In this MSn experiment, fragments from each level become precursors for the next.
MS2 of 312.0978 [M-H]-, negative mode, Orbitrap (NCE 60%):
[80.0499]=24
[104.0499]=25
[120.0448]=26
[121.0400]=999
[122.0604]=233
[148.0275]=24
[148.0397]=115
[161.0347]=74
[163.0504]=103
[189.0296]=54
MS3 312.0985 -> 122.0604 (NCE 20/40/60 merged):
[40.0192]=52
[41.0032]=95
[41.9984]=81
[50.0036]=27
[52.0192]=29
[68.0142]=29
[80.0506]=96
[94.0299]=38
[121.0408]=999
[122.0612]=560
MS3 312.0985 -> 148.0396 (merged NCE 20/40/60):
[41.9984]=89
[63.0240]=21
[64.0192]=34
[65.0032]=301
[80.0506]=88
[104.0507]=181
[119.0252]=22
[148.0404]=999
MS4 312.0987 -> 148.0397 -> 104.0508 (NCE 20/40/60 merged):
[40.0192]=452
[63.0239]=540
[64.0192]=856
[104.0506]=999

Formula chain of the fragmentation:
C16H14N3O4- -(C9H6N2O3)-> C7H8NO-
C16H14N3O4- -(C8H8N2O2)-> C8H6NO2- -(CO2)-> C7H6N-
Formula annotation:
C16H15N3O4
What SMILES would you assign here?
Cc1cc(C)c(C(=O)Nc2ccc3c(c2)NC(=O)CO3)c(=O)[nH]1
